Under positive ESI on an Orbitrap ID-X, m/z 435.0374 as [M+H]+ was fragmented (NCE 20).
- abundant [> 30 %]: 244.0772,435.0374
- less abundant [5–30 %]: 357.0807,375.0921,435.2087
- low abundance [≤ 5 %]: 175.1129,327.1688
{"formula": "C17H12Cl2N6O4", "precursor_ion": "C17H13Cl2N6O4+", "smiles": "CC(C)c1cc(Oc2c(Cl)cc(-n3nc(C#N)c(=O)[nH]c3=O)cc2Cl)n[nH]c1=O", "name": "Resmetirom"}
